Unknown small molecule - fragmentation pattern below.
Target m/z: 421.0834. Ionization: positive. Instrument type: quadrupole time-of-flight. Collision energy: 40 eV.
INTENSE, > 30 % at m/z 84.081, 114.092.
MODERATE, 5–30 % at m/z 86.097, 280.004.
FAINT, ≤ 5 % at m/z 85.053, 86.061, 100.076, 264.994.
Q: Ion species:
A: [M+H]+
Q: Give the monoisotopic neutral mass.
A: 420.0756
Q: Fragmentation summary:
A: 280.004 C12H8Cl2N3O+; 114.092 C6H12NO+; 86.097 C5H12N+; 84.081 C5H10N+
Q: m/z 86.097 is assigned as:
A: C5H12N+
Q: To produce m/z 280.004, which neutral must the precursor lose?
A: C7H11NO2
Q: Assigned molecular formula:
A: C19H18Cl2N4O3
Q: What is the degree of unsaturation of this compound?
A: 12
Q: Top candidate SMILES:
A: CCN1CCOC(c2nc(-c3ccc(Oc4cccc(Cl)c4Cl)nc3)no2)C1
